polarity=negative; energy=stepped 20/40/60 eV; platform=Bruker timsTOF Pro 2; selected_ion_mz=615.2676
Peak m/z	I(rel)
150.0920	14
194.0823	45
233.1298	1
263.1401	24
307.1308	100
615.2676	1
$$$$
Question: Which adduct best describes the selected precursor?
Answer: [2M-H]-
Question: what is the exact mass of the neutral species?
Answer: 308.1372
Question: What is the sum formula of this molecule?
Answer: C15H20N2O5
Question: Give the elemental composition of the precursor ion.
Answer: C30H39N4O10-
Question: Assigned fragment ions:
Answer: 307.1308 C15H19N2O5-, 263.1401 C14H19N2O3-, 150.0920 C9H12NO-
Question: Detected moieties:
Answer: carboxylic acid; amide; pyridine; morpholine
Question: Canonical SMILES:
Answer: CC(C)Cc1cc(C(=O)N2CCOCC2C(=O)O)cc(O)n1
Question: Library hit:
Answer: 4-[2-hydroxy-6-(2-methylpropyl)pyridine-4-carbonyl]morpholine-3-carboxylic acid
